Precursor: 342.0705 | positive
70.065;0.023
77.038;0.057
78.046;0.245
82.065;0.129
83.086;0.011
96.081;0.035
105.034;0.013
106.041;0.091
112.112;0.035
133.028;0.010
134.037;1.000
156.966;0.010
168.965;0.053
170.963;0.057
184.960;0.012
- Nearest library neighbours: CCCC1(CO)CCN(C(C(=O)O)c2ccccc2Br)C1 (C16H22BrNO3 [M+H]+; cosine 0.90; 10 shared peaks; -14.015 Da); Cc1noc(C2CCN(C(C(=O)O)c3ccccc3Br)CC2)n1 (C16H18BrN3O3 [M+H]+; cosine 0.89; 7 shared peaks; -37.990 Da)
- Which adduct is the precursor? [M+H]+
- So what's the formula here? C15H20BrNO3
- Determine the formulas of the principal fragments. 134.037 C8H6O2+, 106.041 C7H6O+, 82.065 C5H8N+, 78.046 C6H6+, 77.038 C6H5+
- Which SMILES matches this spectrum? CCC1(O)CCN(C(C(=O)O)c2ccccc2Br)CC1
- Which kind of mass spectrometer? Bruker timsTOF Pro 2
- Energy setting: 60 eV
- Collision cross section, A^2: 166.2
